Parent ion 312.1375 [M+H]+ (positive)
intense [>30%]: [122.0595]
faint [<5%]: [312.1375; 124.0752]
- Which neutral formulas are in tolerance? C14H21N3O3S (-0.4 ppm), C17H17F4N (+1.6 ppm), C11H19F2N3O5 (+3.0 ppm), C11H22FN3O4S (-4.1 ppm), C16H22ClNO3 (+4.5 ppm); 16 CHNOPSFCl formulas within 5 ppm
- From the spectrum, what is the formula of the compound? C14H21N3O3S
- Name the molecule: 1-(CYCLOPROPANESULFONYL)-4-[(6-METHOXYPYRIDIN-3-YL)METHYL]PIPERAZINE
- Annotation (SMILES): n1cc(CN2CCN(S(=O)(=O)C3CC3)CC2)ccc1OC
- Instrument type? Orbitrap ID-X
- Which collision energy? 20% (normalized)
